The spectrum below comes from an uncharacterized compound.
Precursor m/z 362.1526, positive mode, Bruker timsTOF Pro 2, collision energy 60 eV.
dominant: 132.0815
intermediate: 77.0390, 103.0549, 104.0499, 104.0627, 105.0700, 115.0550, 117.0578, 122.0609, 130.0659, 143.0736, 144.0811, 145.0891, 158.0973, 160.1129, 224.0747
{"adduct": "[M+H]+", "formula": "C18H23N3O3S", "groups": "amide; aniline nitrogen; sulfonamide; benzene ring", "smiles": "Cc1cc(C)[nH]c1C(=O)NC(C)c1ccc(N2CCCS2(=O)=O)cc1", "name": "N-{1-[4-(1,1-dioxo-1lambda6,2-thiazolidin-2-yl)phenyl]ethyl}-3,5-dimethyl-1H-pyrrole-2-carboxamide"}
